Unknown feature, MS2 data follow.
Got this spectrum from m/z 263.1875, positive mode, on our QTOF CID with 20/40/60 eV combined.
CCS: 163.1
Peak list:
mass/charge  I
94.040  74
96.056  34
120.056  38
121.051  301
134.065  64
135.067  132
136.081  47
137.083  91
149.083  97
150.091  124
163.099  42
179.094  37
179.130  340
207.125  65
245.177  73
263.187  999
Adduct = [M+H]+
Neutral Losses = H2O (water) to 245.177
Formula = C14H22N4O
Rdbe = 6
Smiles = CCNc1nccnc1N1CC(C)OC(C2CC2)C1
